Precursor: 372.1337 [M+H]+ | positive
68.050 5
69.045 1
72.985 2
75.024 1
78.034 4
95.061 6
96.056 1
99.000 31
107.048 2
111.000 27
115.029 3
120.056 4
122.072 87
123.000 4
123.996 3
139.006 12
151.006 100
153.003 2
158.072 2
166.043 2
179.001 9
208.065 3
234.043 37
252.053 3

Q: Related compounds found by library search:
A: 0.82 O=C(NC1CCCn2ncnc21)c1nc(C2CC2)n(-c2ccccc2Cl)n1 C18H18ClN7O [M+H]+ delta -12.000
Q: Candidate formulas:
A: C17H18ClN7O (+0.8 ppm), C8H19F5N7O2P (+1.7 ppm), C12H23F5NO4P (-5.6 ppm), C18H13N9O (+5.7 ppm); 97 CHNOPSFCl formulas within 10 ppm
Q: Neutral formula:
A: C17H18ClN7O
Q: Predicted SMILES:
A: CCc1nc(C(=O)NC2CCCn3ncnc32)nn1-c1ccccc1Cl
Q: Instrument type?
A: Bruker timsTOF Pro 2
Q: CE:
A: 60 eV
Q: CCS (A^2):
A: 193.2
